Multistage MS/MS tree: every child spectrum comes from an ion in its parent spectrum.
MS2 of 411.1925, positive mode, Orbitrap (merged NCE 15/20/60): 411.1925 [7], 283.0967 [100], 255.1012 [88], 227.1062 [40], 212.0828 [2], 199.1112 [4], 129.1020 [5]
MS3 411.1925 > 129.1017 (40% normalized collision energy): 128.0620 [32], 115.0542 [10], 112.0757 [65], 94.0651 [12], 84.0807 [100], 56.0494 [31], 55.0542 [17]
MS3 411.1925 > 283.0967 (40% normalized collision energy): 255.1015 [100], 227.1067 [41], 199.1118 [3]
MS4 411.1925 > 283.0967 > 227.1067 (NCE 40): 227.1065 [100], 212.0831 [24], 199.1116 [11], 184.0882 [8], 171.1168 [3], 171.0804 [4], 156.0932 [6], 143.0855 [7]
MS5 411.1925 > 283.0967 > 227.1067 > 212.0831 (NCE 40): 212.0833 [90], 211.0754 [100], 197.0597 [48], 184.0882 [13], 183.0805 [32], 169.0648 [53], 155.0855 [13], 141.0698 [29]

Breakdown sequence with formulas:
C23H27N2O5+ -(C17H14O4)-> C6H13N2O+
C23H27N2O5+ -(C6H12N2O)-> C17H15O4+ -(C2O2)-> C15H15O2+ -(CH3)-> C14H12O2+
Which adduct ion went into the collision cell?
[M+H]+
Deduce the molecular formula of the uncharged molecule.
C23H26N2O5
What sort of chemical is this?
Furanocoumarins
Molecular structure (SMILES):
Cc1oc2c(C)c3oc(=O)c(CC(=O)N4CCC(C(N)=O)CC4)c(C)c3cc2c1C
Library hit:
1-[(2,3,5,9-tetramethyl-7-oxo-7H-furo[3,2-g]chromen-6-yl)acetyl]piperidine-4-carboxamide
